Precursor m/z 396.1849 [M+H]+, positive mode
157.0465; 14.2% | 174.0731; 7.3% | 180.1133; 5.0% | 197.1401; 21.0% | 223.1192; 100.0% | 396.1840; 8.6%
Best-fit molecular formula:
C18H23F2N5O3
Precursor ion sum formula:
C18H24F2N5O3+
Annotate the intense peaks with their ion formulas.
223.1192 C10H15N4O2+, 197.1401 C9H17N4O+, 180.1133 C9H14N3O+, 174.0731 C8H10F2NO+, 157.0465 C8H7F2O+
Q: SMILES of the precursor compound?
O=C(NCCCn1nc2n(c1=O)CCCC2)NCc1ccc(OC(F)F)cc1
Which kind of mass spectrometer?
Bruker timsTOF Pro 2
CE:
20 eV
CCS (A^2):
194.3
